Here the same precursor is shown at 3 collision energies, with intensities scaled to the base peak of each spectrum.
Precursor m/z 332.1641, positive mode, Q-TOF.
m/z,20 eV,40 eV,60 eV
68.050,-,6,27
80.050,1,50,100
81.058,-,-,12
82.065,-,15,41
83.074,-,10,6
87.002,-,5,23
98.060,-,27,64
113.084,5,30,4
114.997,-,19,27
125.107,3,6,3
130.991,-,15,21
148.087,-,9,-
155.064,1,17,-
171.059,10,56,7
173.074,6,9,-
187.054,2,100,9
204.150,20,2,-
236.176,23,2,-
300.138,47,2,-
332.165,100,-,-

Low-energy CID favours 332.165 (C14H26N3O4S+), whereas high-energy CID favours 80.050 (C5H6N+).
{"adduct": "[M+H]+", "formula": "C14H25N3O4S", "smiles": "COCC1CC(OC)CN1S(=O)(=O)c1cn(CC(C)C)cn1"}
